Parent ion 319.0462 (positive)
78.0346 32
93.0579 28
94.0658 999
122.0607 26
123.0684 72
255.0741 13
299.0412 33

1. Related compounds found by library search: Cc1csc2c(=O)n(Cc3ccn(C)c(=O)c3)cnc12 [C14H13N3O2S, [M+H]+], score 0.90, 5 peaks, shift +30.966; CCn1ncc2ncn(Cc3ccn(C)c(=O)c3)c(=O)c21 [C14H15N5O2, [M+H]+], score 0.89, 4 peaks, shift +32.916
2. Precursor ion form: [M+H]+
3. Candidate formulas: C14H8F2N4OS (+0.7 ppm), C13H10ClF3N2O2 (+2.0 ppm), C9H14F3N2O3PS (-8.1 ppm); 86 CHNOPSFCl formulas within 10 ppm
4. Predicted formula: C13H10ClF3N2O2
5. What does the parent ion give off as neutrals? FH (hydrogen fluoride) to 299.0412
6. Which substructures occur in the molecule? pyridine, trifluoromethyl, aryl chloride
7. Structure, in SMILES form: Cn1ccc(Cn2cc(C(F)(F)F)cc(Cl)c2=O)cc1=O
8. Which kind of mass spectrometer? Bruker timsTOF Pro 2
9. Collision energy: 40 eV
10. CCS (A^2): 170.5
